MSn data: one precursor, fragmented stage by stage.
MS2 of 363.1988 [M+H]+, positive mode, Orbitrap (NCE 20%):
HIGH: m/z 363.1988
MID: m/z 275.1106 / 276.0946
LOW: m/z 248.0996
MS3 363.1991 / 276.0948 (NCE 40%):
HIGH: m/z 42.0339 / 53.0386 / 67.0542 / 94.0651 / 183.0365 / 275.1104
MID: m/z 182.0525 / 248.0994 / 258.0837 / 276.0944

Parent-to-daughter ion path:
C19H25F2N4O+, minus C5H13N gives C14H12F2N3O+
FORMULA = C19H24F2N4O
SMILES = CCCC(C)NC(=O)C1CCCN(c2cnc3cc(F)c(F)cc3n2)C1
